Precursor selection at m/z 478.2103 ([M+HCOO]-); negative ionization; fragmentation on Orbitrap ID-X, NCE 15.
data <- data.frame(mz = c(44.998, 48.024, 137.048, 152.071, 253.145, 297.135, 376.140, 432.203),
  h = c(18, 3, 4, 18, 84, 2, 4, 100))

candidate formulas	C24H27N5O3 (+1.6 ppm), C18H37F2NO4S2 (-2.6 ppm), C20H35NO7S (-3.1 ppm); 58 CHNOPSFCl formulas within 5 ppm
formula	C24H27N5O3
fragments	432.203 C24H26N5O3-, 376.140 C20H18N5O3-
smiles	COc1ccc(NC(=O)Nc2cccc(-c3ccc(N4CCCCC4)nn3)c2)c(OC)c1
name	3-(2,4-DIMETHOXYPHENYL)-1-{3-[6-(PIPERIDIN-1-YL)PYRIDAZIN-3-YL]PHENYL}UREA
